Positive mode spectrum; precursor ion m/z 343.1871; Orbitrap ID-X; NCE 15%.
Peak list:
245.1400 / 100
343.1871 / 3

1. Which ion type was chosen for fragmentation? [M+H]+
2. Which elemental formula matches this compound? C17H22N6O2
3. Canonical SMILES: CCc1noc(C(C)N2CCN(c3cccc4[nH]c(=O)[nH]c34)CC2)n1
